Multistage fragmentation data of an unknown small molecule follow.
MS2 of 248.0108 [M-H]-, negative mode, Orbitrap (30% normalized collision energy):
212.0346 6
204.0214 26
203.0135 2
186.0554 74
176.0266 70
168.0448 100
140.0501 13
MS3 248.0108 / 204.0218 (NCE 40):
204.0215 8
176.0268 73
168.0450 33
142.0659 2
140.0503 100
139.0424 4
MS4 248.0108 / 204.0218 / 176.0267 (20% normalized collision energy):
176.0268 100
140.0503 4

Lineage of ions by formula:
C12H7ClNO3-, minus CO2 gives C11H7ClNO-, minus CO gives C10H7ClN-
1. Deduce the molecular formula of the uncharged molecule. C12H8ClNO3
2. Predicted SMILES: O=C(O)c1ccc(=O)n(-c2cccc(Cl)c2)c1
